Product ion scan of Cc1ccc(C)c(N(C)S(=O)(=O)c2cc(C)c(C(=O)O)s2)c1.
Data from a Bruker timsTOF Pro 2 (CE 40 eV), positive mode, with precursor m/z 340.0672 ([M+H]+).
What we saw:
Ion m/z: 135.105, 120.081, 77.037
rel. int.: 100, 30, 5
ann: C9H13N+, C8H10N+, C6H5+
